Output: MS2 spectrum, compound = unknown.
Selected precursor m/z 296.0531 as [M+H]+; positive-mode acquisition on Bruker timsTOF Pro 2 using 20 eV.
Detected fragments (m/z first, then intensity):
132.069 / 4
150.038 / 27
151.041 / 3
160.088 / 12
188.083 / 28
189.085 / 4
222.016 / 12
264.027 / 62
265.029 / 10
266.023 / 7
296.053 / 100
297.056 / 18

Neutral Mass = 295.0449
Precursor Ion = C12H14N3O2S2+
Fragments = 264.027 C11H10N3OS2+, 222.016 C9H8N3S2+
Neutral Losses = CH4O (methanol) to 264.027, C3H6O2 (C3H6O2 (methyl acetate or propionic acid)) to 222.016
Formula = C12H13N3O2S2
Rdbe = 8
Groups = ester, methoxy, aniline nitrogen, thioether, benzene ring
Smiles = COC(=O)CSc1nnc(Nc2cccc(C)c2)s1
